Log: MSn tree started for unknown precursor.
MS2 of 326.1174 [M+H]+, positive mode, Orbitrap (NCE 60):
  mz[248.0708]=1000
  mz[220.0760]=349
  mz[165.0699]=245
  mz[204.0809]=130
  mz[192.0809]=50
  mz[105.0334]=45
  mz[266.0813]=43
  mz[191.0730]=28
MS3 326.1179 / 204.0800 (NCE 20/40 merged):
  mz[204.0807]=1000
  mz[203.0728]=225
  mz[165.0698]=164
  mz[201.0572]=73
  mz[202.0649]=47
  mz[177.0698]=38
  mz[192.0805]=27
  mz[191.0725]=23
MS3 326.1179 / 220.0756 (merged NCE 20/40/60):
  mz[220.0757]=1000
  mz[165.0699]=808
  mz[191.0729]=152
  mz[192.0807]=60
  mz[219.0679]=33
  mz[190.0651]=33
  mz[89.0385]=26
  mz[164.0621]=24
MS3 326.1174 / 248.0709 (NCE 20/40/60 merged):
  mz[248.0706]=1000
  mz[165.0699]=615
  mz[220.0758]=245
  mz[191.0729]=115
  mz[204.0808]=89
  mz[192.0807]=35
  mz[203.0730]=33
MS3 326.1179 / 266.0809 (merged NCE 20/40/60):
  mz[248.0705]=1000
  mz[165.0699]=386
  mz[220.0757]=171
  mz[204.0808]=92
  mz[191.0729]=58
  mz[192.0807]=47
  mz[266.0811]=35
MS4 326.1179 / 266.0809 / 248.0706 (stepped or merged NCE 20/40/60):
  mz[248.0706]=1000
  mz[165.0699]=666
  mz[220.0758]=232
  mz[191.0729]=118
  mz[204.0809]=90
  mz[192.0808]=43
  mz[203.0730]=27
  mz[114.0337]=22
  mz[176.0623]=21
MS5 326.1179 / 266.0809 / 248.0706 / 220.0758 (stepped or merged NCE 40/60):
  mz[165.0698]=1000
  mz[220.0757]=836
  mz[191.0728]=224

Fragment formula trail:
C22H16NO2+, minus C7H6O2 gives C15H10N+
C22H16NO2+, minus C7H6O gives C15H10NO+
C22H16NO2+, minus C6H6 gives C16H10NO2+
Formula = C22H15NO2
Smiles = O=C(c1ccccc1)c1c(-c2ccccc2)[nH]c2ccccc2c1=O
